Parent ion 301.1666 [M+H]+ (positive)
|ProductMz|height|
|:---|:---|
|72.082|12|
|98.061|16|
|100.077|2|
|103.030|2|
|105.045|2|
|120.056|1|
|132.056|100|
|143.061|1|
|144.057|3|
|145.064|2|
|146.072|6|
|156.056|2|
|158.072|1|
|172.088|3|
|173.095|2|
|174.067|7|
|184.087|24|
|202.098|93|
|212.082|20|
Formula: C16H20N4O2
Fragments: 212.082 C12H10N3O+, 202.098 C11H12N3O+, 184.087 C11H10N3+, 174.067 C9H8N3O+, 146.072 C8H8N3+, 132.056 C7H6N3+, 98.061 C5H8NO+, 72.082 C4H10N+
Smiles: N#Cc1ccnc(N2CCCC(O)(C(=O)N3CCCC3)C2)c1
Instrument: Bruker timsTOF Pro 2
Collision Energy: 40 eV
Ccs: 172.6
